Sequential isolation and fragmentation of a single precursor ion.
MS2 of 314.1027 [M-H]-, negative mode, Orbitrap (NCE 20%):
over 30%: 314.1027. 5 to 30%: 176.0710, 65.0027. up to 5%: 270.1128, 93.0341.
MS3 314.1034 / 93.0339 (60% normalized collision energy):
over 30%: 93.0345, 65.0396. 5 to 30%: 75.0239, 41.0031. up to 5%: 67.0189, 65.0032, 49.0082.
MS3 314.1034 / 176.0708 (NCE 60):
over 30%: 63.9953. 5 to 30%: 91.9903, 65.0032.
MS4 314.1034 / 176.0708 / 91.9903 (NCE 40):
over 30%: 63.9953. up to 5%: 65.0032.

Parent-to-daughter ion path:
C17H16NO5-, minus C11H11NO4 gives C6H5O-
C17H16NO5-, minus C7H6O3 gives C10H10NO2-, minus C5H10N gives C5O2-
FORMULA	C17H17NO5
SMILES	O=C(O)C1CCN(C(=O)c2ccc(Oc3ccccc3)o2)CC1
